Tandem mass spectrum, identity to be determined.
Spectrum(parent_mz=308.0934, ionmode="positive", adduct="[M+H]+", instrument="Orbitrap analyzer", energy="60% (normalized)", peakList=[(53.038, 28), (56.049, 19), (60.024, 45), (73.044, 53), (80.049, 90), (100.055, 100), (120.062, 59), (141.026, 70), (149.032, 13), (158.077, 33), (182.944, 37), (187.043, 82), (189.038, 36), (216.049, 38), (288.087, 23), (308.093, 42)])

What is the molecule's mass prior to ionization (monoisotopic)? 307.0856. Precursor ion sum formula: C11H11F5N5+. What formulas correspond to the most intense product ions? 288.087 C11H10F4N5+; 216.049 C7H5F3N5+; 189.038 C6H4F3N4+; 120.062 C5H8F2N+; 100.055 C5H7FN+; 80.049 C5H6N+; 73.044 C4H6F+; 53.038 C4H5+. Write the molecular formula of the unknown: C11H10F5N5. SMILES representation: FC1(F)CCN(c2ccc3nnc(C(F)(F)F)n3n2)CC1. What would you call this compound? 4,4-difluoro-1-[3-(trifluoromethyl)-[1,2,4]triazolo[4,3-b]pyridazin-6-yl]piperidine.
